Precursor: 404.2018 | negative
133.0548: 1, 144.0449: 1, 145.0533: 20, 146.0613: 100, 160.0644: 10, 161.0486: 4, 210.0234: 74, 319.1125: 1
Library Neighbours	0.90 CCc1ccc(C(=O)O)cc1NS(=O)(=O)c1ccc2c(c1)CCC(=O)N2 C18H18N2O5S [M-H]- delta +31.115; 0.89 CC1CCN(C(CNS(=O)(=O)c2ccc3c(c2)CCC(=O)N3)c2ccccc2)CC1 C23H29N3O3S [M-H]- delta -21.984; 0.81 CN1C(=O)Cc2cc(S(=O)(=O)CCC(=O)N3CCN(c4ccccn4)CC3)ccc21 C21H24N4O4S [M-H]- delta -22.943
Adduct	[M-H]-
Candidate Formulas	C21H31N3O3S (+1.1 ppm), C26H28FNO2 (-3.3 ppm), C22H32NO4P (+5.4 ppm), C13H32FN5O6S (+8.3 ppm); 79 CHNOPSFCl formulas within 10 ppm
Formula	C21H31N3O3S
Fragments	210.0234 C9H8NO3S-; 146.0613 C9H8NO-; 145.0533 C9H7NO-
Name	2-oxo-N-{[1-(piperidin-1-yl)cyclohexyl]methyl}-1,2,3,4-tetrahydroquinoline-6-sulfonamide
Smiles	N(CC1(N2CCCCC2)CCCCC1)S(=O)(=O)c1ccc2c(c1)CCC(=O)N2
Instrument	Bruker timsTOF Pro 2
Collision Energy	60 eV
Ccs	203.9
